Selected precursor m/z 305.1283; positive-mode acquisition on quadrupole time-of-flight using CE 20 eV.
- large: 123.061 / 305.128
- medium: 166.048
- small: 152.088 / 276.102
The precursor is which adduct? [M+H]+
Deduce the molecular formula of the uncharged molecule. C14H16F4N2O
SMILES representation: Cc1cc(CNC(=O)C2CNCC2C(F)(F)F)ccc1F
Which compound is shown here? (3S,4S)-N-[(4-fluoro-3-methylphenyl)methyl]-4-(trifluoromethyl)pyrrolidine-3-carboxamide
